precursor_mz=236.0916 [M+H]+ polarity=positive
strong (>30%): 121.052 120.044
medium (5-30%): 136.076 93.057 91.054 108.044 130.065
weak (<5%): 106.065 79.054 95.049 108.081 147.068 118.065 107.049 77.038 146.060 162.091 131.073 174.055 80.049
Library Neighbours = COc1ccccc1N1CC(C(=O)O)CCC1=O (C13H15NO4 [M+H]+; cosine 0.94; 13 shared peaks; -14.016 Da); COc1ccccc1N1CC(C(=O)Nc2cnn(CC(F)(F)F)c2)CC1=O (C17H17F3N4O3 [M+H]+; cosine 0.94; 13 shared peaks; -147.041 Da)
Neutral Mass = 235.0845
Formula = C12H13NO4
Rdbe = 7
Smiles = c1ccc(OC)c(N2CC(C(=O)O)CC2=O)c1
Instrument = Orbitrap ID-X
Collision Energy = 60% (normalized)
